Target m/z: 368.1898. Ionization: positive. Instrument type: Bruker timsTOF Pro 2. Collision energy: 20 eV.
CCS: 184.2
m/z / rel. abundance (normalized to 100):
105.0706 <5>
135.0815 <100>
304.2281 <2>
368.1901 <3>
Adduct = [M+H]+
Neutral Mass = 367.1817
Candidate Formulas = C17H23F2N5O2 (+1.5 ppm), C19H29NO4S (+2.2 ppm), C10H26N9O4P (-5.5 ppm), C12H26FN7O3S (+6.4 ppm), C9H24F3N7O5 (+9.3 ppm); 48 CHNOPSFCl formulas within 10 ppm
Formula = C19H29NO4S
Precursor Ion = C19H30NO4S+
Fragments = 135.0815 C9H11O+; 105.0706 C8H9+
Smiles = COc1ccc(C)cc1CS(=O)(=O)CC(=O)N(C)C1CCCCC1C
